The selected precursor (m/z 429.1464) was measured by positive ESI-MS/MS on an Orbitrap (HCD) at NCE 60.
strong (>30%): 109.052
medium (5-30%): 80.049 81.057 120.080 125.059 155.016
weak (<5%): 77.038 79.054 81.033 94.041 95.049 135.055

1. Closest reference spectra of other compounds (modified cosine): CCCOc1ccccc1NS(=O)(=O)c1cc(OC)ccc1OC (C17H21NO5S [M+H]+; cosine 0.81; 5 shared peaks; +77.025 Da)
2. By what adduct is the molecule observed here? [M+H]+
3. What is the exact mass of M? 428.1406
4. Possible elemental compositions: C17H24F4N2O4S (-0.4 ppm), C22H27ClF2O2S (+0.7 ppm), C15H27ClF2N6S2 (-0.9 ppm), C22H24N2O5S (-3.4 ppm), C12H28ClF3N6OS2 (-3.6 ppm); 119 CHNOPSFCl formulas within 5 ppm
5. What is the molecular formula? C22H24N2O5S
6. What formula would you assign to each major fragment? 120.080 C8H10N+, 109.052 C6H7NO+, 80.049 C5H6N+
7. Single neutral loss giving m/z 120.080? C14H15NO5S
8. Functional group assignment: methoxy, aniline nitrogen, sulfonamide, benzene ring, furan
9. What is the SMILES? c1(S(=O)(=O)NCC(c2ccco2)N2CCc3ccccc32)cc(OC)ccc1OC
